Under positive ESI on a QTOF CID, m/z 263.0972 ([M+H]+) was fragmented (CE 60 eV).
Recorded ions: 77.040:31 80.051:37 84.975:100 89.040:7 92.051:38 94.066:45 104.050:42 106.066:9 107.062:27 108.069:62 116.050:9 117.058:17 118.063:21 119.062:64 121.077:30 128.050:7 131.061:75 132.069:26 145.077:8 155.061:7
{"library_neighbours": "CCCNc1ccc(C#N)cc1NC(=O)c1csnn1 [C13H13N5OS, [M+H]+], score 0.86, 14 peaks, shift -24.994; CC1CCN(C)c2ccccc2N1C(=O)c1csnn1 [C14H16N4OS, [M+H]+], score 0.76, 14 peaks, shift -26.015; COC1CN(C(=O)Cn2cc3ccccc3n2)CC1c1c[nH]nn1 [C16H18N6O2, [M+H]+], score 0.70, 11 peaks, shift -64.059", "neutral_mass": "262.0888", "formula": "C12H14N4OS", "diagnostic_ions": "77.040 = phenyl", "smiles": "CCCNc1ccccc1NC(=O)c1csnn1", "name": "N-[2-(propylamino)phenyl]-1,2,3-thiadiazole-4-carboxamide"}
